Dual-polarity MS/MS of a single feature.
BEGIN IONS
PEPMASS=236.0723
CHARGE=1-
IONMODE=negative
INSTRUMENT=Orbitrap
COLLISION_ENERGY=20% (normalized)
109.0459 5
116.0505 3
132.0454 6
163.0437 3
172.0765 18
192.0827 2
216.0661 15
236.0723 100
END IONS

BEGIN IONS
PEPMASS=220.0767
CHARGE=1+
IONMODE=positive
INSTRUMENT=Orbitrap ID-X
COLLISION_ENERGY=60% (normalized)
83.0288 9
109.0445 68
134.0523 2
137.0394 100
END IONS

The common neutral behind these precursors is 237.0796 from 236.0723 as [M-H]-, 237.0800 from 220.0767 as [M+H-H2O]+.
Formula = C12H12FNO3
Fragments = from the [M-H]- precursor, 216.0661 C12H10NO3-, 172.0765 C11H10NO-, 163.0437 C9H6FNO-, 132.0454 C8H6NO-, 109.0459 C7H6F-
Smiles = Cc1ccc(F)c(C(=O)NC2(C(=O)O)CC2)c1
